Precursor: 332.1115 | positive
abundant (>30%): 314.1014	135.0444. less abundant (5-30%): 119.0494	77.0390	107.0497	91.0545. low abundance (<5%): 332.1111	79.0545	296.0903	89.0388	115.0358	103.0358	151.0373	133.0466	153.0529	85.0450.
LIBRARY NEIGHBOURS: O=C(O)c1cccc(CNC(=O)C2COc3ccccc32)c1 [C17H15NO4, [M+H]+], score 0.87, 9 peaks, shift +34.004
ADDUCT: [M+H]+
FORMULA: C15H16F3NO4
NEUTRAL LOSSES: H2O (water) to 314.1014
SMILES: O=C(O)c1cccc(CNC(=O)C2(C(F)(F)F)CCOCC2)c1
INSTRUMENT: Bruker timsTOF Pro 2
COLLISION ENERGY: 20/40/60 eV combined
CCS: 167.1
